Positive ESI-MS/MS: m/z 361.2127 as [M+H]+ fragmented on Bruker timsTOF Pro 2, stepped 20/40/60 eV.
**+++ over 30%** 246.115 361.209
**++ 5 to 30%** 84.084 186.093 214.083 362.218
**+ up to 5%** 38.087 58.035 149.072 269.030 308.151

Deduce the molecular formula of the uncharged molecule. C20H28N2O4
Enter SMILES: COC(=O)C1CCCN1C(=O)c1ccc(CN2CC(C)OC(C)C2)cc1
